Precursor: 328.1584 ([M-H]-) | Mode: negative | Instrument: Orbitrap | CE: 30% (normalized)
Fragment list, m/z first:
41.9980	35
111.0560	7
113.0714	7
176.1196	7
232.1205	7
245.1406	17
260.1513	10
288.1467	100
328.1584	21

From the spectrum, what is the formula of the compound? C14H21F2N5O2. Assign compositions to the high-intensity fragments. 288.1467 C14H18N5O2-; 260.1513 C13H18N5O-; 245.1406 C13H17N4O-; 232.1205 C11H14N5O-; 41.9980 CNO-. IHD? 6. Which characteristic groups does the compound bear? lactam, urea, piperazine, pyrazole. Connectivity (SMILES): CC(C)Cn1ncc(NC(=O)N2CCNC(=O)C2C)c1C(F)F.
